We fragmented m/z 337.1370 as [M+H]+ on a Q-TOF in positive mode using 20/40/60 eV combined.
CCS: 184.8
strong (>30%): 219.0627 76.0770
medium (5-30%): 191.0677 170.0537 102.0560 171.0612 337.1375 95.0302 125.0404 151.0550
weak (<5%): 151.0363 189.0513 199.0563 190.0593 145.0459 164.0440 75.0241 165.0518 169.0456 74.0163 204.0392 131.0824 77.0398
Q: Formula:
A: C17H18F2N2O3
Q: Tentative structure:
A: CN(CCO)C(=O)NCc1ccc(Oc2ccccc2F)c(F)c1
